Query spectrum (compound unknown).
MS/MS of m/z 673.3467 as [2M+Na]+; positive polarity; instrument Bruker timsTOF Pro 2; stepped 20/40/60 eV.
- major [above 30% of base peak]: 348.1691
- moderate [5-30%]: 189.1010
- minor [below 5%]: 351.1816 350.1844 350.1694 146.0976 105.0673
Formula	C19H23N3O2
Name	1-(5-cyclopropyl-1,2-oxazole-3-carbonyl)-N-methyl-N-phenylpiperidin-4-amine
Smiles	CN(c1ccccc1)C1CCN(C(=O)c2cc(C3CC3)on2)CC1
